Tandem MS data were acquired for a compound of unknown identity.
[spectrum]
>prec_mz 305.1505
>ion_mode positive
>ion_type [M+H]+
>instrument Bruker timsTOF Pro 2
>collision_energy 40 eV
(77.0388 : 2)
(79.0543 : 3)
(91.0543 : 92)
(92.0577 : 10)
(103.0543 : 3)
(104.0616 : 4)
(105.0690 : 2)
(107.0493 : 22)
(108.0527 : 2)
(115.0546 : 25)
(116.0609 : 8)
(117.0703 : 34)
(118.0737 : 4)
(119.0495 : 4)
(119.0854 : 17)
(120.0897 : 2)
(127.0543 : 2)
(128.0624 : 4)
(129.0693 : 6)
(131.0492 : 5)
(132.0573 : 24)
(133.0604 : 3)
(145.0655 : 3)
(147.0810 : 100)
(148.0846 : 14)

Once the [M+H]+ adduct is accounted for, M = 305.1505 - 1.0073 = 304.1432 Da.
Of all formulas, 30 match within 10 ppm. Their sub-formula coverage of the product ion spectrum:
C16H20N2O4 +3.0 ppm, 96%
C14H17FN6O -5.1 ppm, 89%
C9H17FN8O3 +8.1 ppm, 90%
Of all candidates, C16H20N2O4 explains the product ions best (+3.0 ppm, RDBE 8).
So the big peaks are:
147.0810 C10H11O+, loss of C6H10N2O3
132.0573 C9H8O+, loss of C7H13N2O3
131.0492 C9H7O+, loss of C7H14N2O3
129.0693 C10H9+, loss of C6H12N2O4
119.0854 C9H11+, loss of C7H10N2O4
117.0703 C9H9+, loss of C7H12N2O4
115.0546 C9H7+, loss of C7H14N2O4
107.0493 C7H7O+, loss of C9H14N2O3
91.0543 C7H7+, loss of C9H14N2O4
Which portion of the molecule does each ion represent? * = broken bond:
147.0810 *C1(c2cccc(OC)c2)CC1
132.0573 *Oc1cccc(C2(*)CC2)c1
131.0492 *Oc1cccc(C2(*)CC2)c1
119.0854 *c1cccc(C2(*)CC2)c1
The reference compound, C1CC(O)(C(N)=O)CN1C(=O)C1(c2cccc(OC)c2)CC1, has the formula C16H20N2O4.
